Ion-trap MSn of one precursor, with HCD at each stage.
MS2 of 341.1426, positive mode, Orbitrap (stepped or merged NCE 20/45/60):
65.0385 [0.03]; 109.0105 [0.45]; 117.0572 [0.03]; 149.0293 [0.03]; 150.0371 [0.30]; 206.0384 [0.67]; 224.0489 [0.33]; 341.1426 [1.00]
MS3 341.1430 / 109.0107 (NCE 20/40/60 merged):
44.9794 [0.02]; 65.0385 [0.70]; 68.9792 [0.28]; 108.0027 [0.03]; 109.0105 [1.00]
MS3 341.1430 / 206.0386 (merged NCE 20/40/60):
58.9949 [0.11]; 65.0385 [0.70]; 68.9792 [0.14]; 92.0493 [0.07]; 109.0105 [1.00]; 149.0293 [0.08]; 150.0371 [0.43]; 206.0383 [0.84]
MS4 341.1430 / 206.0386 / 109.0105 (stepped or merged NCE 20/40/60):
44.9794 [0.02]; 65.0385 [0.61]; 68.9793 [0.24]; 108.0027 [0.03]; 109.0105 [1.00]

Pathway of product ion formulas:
C18H21N4OS+, minus C9H13N gives C9H8N3OS+
Question: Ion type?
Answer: [M+H]+
Question: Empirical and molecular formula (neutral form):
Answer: C18H20N4OS
Question: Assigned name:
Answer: 3-(2,4-dimethylthiazol-5-yl)-N-(3-phenylpropyl)-1H-pyrazole-5-carboxamide
Question: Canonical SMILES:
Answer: Cc1nc(C)c(-c2cc(C(=O)NCCCc3ccccc3)n[nH]2)s1
